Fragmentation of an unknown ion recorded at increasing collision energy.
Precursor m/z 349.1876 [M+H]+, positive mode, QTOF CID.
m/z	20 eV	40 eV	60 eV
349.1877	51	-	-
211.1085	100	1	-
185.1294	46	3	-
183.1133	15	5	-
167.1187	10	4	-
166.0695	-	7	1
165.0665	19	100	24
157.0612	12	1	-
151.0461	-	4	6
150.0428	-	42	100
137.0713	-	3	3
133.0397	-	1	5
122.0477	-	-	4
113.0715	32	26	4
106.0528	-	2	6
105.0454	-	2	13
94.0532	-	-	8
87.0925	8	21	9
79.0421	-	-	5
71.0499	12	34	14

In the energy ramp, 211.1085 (C10H15N2O3+) starts as the base peak and 150.0428 (C7H6N2O2+) ends as it.
FORMULA	C17H24N4O4
SMILES	c1(C)cnc(OC)c(NC(=O)N2CCN(C(=O)C3CCCO3)CC2)c1
NAME	N-(2-methoxy-5-methylpyridin-3-yl)-4-(oxolane-2-carbonyl)piperazine-1-carboxamide
